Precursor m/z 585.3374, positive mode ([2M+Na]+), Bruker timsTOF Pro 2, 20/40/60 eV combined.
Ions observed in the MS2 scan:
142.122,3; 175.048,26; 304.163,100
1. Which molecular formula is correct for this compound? C14H23N3O3
2. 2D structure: C1CCCC1(O)CN(C)CCC(=O)Nc1cc(C)on1
